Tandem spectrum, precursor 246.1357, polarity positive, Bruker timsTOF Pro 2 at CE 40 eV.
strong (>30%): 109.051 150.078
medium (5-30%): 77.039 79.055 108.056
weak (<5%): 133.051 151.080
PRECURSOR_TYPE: [M+H]+. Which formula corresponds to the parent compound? C12H15N5O. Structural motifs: alcohol, pyrimidine. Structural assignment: Cc1cc(NC2C=CC(CO)C2)n2ncnc2n1. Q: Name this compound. [(1R,4S)-4-({5-methyl-[1,2,4]triazolo[1,5-a]pyrimidin-7-yl}amino)cyclopent-2-en-1-yl]methanol.
